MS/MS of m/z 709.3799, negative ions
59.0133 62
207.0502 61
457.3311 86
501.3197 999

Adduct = [M+HCOO]-
Formula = C36H56O11
Fragments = 501.3197 C30H45O6-, 457.3311 C29H45O4-, 59.0133 C2H3O2-
Diagnostic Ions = 59.0133 = acetate or sugar cross-ring ion
Np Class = Terpenoids; Triterpenoids
Smiles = CC1(C)CCC2(C(=O)OC3OC(CO)C(O)C(O)C3O)CCC3(C)C(=CCC4C5(C)CC(O)C(O)C(C)(C=O)C5CCC43C)C2C1O
Instrument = Orbitrap ID-X
Collision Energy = NCE 30%
